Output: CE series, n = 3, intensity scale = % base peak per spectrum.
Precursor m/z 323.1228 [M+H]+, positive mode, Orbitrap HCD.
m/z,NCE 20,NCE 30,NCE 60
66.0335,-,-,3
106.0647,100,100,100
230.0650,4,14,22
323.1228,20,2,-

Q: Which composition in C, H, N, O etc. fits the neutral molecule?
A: C14H13F3N6
Q: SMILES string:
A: CN(CCc1ccncc1)c1ccc2nnc(C(F)(F)F)n2n1
